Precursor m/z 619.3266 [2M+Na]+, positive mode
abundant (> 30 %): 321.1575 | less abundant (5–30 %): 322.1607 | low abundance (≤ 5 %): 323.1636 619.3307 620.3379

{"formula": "C18H22N2O2", "fragments": "321.1575 C18H22N2NaO2+", "instrument": "Bruker timsTOF Pro 2", "collision_energy": "20 eV", "ccs": "261.5"}
